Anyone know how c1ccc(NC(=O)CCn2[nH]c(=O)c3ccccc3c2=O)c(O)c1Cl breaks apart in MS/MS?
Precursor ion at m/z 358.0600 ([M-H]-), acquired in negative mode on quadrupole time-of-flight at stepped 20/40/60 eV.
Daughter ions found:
Big peaks [30-100%]: 161.0358 [C8H5N2O2-], 196.0172 [C9H7ClNO2-]
Mid-size peaks [5-30%]: 142.0066 [C6H5ClNO-], 167.9862 [C7H3ClNO2-]
Small peaks [0-5%]: 105.0348, 140.9989, 151.9910 [C7H3ClNO-], 178.0064 [C9H5ClNO-]
CCS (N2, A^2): 178.3
